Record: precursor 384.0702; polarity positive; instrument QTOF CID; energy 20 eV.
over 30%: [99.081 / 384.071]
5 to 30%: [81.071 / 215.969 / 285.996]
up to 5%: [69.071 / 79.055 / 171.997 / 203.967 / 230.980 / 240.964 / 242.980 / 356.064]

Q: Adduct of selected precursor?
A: [M+H]+
Q: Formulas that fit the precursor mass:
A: C18H8F3N5O2 (-0.2 ppm), C15H15ClFN5O2S (+2.7 ppm), C10H20F2NO8PS (+3.6 ppm), C10H24Cl2N3O4PS (+7.1 ppm), C15H20ClF2NO2S2 (+9.7 ppm); 165 CHNOPSFCl formulas within 10 ppm
Q: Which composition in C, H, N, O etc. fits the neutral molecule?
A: C15H15ClFN5O2S
Q: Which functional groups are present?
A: thioether, benzene ring, aryl fluoride, aryl chloride
Q: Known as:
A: 7-chloro-5-fluoro-2-[({1-[(oxan-4-yl)methyl]-1H-1,2,3,4-tetrazol-5-yl}methyl)sulfanyl]-1,3-benzoxazole
Q: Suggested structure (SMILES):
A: Fc1cc(Cl)c2oc(SCc3nnnn3CC3CCOCC3)nc2c1
